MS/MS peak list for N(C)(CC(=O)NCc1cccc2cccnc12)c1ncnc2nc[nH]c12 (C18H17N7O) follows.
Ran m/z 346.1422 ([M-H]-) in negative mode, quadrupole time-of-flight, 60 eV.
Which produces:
117.021(0.65) (C5HN4-)
118.029(1.00)
132.044(0.05)
133.039(0.46)
144.032(0.14) (C6H2N5-)
145.041(0.11)
146.047(0.49) (C6H4N5-)
147.055(0.07)
148.062(0.24) (C6H6N5-)
160.064(0.36) (C7H6N5-)
162.080(0.05) (C7H8N5-)
173.034(0.04) (C7H3N5O-)
Ion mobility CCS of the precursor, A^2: 175.2
